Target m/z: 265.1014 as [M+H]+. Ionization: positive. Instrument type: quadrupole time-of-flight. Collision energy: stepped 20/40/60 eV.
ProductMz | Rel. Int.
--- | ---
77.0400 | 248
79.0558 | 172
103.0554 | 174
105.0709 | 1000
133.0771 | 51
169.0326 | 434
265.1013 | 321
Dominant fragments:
169.0326 C8H9O2S+, 105.0709 C8H9+, 103.0554 C8H7+, 77.0400 C6H5+
The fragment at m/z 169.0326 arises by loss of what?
C5H8N2
Elemental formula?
C13H16N2O2S
Q: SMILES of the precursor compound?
c1cnc(CC)n1S(=O)(=O)c1ccc(C)c(C)c1
